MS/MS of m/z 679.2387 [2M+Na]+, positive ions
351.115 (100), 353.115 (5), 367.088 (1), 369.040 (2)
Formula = C18H20N2O2S
Instrument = Bruker timsTOF Pro 2
Collision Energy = 40 eV
Ccs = 259.3
